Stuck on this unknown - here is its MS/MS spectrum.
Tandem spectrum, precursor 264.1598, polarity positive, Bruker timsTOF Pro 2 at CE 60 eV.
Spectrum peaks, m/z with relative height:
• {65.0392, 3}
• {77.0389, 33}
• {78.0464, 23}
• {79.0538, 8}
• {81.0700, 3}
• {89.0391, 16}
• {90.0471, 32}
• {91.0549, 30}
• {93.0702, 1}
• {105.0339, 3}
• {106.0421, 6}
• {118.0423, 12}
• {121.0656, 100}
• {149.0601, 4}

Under [M+H]+, neutral M equals 264.1598 - 1.0073 = 263.1525 Da.
Formula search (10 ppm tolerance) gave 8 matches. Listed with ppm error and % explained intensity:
C15H21NO3 +1.4 ppm, 89%
C10H22ClN5O +4.7 ppm, 7%
C9H22N5O2P +5.4 ppm, 22%
C8H18FN7O2 +7.3 ppm, 31%
C13H18FN5 -8.0 ppm, 51%
C13H18FN5 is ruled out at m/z 121.0656, a fragment that C15H21NO3 explains as C8H9O+.
Formula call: C15H21NO3 | +1.4 ppm | RDBE 6
How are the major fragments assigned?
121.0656 C8H9O+, loss of C7H13NO2
118.0423 C8H6O+, loss of C7H16NO2
91.0549 C7H7+, loss of C8H15NO3; benzyl/tropylium
90.0471 C7H6+, loss of C8H16NO3
89.0391 C7H5+, loss of C8H17NO3
78.0464 C6H6+, loss of C9H16NO3
77.0389 C6H5+, loss of C9H17NO3; phenyl
Structure: COC(=O)c1ccc(CNC2CCCC2CO)cc1 (C15H21NO3).
